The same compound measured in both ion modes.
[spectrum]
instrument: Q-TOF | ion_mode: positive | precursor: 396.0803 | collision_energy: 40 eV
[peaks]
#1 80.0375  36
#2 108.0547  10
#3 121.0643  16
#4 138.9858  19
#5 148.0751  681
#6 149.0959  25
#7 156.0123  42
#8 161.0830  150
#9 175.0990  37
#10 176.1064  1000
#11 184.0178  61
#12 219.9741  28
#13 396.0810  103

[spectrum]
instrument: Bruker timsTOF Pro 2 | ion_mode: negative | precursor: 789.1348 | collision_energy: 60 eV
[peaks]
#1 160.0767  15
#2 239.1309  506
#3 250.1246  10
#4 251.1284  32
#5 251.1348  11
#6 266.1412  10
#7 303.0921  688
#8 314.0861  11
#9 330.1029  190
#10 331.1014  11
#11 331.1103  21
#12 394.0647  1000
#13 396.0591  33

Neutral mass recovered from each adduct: 395.0730 from 396.0803 as [M+H]+; 395.0710 from 789.1348 as [2M-H]-.
Q: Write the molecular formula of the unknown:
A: C15H17N5O4S2
Q: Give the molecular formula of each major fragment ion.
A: from the [M+H]+ precursor, 175.0990 C9H11N4+, 161.0830 C8H9N4+, 156.0123 C6H6NO2S+
Q: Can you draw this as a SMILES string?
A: CC(C)c1nnc2ccc(NS(=O)(=O)c3ccc(S(N)(=O)=O)cc3)cn12
